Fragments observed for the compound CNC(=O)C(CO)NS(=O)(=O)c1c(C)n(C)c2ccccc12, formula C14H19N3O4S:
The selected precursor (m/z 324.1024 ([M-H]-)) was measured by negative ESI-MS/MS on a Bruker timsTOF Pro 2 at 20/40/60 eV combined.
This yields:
• 129.0578/16
• 142.0663/8
• 144.0813/33
• 208.0435/100
• 324.1016/13
